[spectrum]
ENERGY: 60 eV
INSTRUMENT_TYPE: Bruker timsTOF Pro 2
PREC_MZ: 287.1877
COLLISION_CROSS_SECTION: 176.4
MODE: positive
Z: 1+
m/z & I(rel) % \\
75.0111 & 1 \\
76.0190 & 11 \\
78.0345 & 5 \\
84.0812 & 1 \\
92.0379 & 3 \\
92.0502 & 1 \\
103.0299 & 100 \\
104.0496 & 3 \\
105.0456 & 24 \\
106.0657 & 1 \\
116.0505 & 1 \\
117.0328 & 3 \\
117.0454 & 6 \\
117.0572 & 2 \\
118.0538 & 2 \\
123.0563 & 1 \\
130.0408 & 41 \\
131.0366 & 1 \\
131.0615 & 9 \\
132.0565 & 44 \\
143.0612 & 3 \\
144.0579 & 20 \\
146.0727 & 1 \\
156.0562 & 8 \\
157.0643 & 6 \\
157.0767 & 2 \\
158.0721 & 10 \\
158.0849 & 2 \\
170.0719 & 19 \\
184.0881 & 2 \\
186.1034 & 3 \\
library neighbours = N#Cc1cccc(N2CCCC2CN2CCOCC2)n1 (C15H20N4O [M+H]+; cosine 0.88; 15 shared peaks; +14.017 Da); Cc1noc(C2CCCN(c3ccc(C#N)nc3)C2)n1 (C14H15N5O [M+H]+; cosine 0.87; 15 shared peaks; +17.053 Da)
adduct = [M+H]+
neutral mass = 286.1794
formula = C16H22N4O
smiles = CC1CN(C2CCN(c3ccc(C#N)nc3)CC2)CCO1
